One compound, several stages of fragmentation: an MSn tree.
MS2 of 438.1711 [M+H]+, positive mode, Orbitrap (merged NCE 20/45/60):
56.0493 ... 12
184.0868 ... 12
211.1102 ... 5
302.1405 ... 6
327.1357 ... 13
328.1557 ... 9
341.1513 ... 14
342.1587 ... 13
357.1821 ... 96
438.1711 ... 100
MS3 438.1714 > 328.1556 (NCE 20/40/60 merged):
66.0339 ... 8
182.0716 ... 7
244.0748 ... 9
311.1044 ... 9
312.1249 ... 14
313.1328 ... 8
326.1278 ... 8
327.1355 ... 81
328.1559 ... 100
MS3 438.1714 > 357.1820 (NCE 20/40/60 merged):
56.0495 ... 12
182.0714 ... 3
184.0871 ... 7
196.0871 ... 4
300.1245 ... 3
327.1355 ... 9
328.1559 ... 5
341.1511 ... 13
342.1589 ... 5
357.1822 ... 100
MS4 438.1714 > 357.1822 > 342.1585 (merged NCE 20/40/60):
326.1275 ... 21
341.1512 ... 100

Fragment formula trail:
C21H24N7O2S+ -(CH6N2O2S)-> C20H18N5+
C21H24N7O2S+ -(H3NO2S)-> C21H21N6+ -(CH3)-> C20H18N6+
1. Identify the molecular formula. C21H23N7O2S
2. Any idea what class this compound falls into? Organic nitrogen compounds > Organonitrogen compounds > Amines
3. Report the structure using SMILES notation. Cc1ccc(Nc2nccc(N(C)c3ccc4c(C)n(C)nc4c3)n2)cc1S(N)(=O)=O
4. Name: Pazopanib
